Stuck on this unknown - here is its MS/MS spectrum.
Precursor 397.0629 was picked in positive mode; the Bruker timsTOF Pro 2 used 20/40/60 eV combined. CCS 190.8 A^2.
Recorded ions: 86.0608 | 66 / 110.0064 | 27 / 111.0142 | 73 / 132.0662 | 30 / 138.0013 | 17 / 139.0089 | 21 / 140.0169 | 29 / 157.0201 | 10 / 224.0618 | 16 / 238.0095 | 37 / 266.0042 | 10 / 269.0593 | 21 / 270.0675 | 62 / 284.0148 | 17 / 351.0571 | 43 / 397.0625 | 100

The [M+H]+ assignment implies a neutral mass of 397.0629 - 1.0073 = 396.0556 Da.
Elemental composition C17H17ClN2O5S (+2.4 ppm, RDBE 10), picked from 228 formulas within 10 ppm.
Formulas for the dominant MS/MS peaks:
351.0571 C16H16ClN2O3S+, loss of formic acid (or H2O + CO) (CH2O2)
269.0593 C11H13N2O4S+, loss of C6H5ClO
238.0095 C11H9ClNOS+, loss of C6H9NO4
140.0169 C6H6NOS+, loss of C11H12ClNO4
138.0013 C6H4NOS+, loss of C11H14ClNO4
132.0662 C5H10NO3+, loss of C12H8ClNO2S
111.0142 C5H5NS+, loss of C12H13ClNO5
110.0064 C5H4NS+, loss of C12H14ClNO5
86.0608 C4H8NO+, loss of C13H10ClNO4S
Parts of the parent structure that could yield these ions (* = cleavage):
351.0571 *C1COCCN1C(=O)Cc1csc(COc2ccc(Cl)cc2)n1
269.0593 *Cc1nc(CC(=O)N2CCOCC2C(=O)O)cs1
238.0095 *Cc1csc(COc2ccc(Cl)cc2)n1
140.0169 *Cc1nc(CC(*)=O)cs1
Verdict: 4-(2-{2-[(4-chlorophenoxy)methyl]-1,3-thiazol-4-yl}acetyl)morpholine-3-carboxylic acid, formula C17H17ClN2O5S, SMILES O=C(O)C1COCCN1C(=O)Cc1csc(COc2ccc(Cl)cc2)n1.
